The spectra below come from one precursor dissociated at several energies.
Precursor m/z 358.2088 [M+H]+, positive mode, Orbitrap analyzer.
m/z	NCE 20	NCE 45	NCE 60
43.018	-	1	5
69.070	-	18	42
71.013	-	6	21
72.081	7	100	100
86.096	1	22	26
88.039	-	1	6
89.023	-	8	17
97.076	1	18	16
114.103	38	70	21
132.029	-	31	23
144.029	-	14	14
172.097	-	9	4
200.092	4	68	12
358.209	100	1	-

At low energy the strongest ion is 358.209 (C15H28N5O5+), but at high energy 72.081 (C4H10N+) outgrows it.
Q: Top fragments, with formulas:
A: 200.092 C9H14NO4+, 144.029 C5H6NO4+, 132.029 C4H6NO4+, 114.103 C5H12N3+, 97.076 C5H9N2+, 89.023 C3H5O3+, 86.096 C5H12N+, 72.081 C4H10N+
Q: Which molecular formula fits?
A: C15H27N5O5
Q: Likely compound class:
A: Oxirane carboxylic acids and derivatives
Q: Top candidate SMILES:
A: CC(C)CC(NC(=O)C1OC1C(=O)O)C(=O)NCCCCN=C(N)N
